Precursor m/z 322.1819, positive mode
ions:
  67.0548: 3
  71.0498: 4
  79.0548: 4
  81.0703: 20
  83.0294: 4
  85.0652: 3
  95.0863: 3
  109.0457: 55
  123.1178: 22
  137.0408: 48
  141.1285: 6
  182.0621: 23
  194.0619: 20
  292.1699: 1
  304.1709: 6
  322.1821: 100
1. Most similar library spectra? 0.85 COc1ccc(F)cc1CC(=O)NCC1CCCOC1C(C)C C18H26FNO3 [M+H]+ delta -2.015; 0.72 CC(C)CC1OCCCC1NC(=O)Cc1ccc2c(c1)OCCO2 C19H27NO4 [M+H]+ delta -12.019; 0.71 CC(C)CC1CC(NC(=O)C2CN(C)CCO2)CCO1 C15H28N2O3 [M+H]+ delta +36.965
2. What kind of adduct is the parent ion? [M+H]+
3. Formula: C18H24FNO3
4. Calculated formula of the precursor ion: C18H25FNO3+
5. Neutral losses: H2O (water) to 304.1709
6. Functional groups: amide, benzene ring, aryl fluoride
7. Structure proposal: CC(C)(CNC(=O)C1Cc2cc(F)ccc2O1)C1CCCCO1
8. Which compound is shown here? 5-fluoro-N-[2-methyl-2-(oxan-2-yl)propyl]-2,3-dihydro-1-benzofuran-2-carboxamide
9. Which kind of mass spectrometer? Bruker timsTOF Pro 2
10. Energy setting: 20/40/60 eV combined
11. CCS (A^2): 175.4
